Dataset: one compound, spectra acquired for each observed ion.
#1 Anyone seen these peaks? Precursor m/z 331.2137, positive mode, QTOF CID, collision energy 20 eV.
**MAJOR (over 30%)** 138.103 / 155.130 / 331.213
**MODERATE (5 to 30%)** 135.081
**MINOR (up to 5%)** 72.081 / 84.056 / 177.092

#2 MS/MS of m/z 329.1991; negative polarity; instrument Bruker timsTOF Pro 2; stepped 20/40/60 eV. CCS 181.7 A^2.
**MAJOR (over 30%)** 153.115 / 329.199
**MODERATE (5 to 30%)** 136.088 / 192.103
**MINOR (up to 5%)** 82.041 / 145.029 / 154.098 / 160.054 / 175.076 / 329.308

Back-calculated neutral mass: 330.2064 from 331.2137 as [M+H]+; 330.2064 from 329.1991 as [M-H]-.
Question: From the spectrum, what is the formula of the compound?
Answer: C18H26N4O2
Question: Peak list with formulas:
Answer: from the [M+H]+ precursor, 177.092 C11H13O2+, 155.130 C7H15N4+, 138.103 C7H12N3+, 135.081 C9H11O+
Question: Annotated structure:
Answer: COc1cccc(C(C)CC(=O)NC(c2nnc(C)[nH]2)C(C)C)c1
